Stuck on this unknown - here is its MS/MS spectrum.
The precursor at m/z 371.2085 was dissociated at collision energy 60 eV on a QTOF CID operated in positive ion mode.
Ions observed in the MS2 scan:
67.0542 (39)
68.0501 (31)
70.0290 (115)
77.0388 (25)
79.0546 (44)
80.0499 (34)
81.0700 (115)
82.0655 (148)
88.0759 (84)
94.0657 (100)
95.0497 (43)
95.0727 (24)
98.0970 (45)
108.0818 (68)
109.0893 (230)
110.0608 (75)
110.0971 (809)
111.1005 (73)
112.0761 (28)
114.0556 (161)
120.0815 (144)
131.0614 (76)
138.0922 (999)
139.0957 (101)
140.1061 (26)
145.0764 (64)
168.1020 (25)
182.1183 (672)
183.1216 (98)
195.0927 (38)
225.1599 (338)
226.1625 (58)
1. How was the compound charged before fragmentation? [M+H]+
2. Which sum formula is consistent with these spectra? C20H26N4O3
3. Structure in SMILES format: CC(C(=O)Nc1ccccc1C#N)N1CCC(C(=O)N2CCOCC2)CC1
4. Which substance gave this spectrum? N-(2-cyanophenyl)-2-[4-(morpholine-4-carbonyl)piperidin-1-yl]propanamide
